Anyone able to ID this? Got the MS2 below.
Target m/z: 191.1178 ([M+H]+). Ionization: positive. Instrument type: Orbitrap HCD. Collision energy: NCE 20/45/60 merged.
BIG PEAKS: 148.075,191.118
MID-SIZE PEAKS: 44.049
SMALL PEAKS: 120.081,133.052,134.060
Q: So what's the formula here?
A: C11H14N2O
Q: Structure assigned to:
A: Cytisine
Q: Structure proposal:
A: c1ccc2n(c1=O)CC1CNCC2C1
